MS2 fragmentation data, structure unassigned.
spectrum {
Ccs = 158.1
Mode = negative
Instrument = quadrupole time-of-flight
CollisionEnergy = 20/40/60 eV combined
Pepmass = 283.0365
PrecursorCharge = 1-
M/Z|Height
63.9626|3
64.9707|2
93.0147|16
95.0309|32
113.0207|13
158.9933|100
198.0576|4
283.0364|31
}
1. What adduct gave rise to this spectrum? [M-H]-
2. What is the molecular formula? C12H10F2N2O2S
3. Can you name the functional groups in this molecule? sulfonamide, benzene ring, pyridine, aryl fluoride
4. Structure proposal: O=S(=O)(NCc1ccccn1)c1ccc(F)cc1F
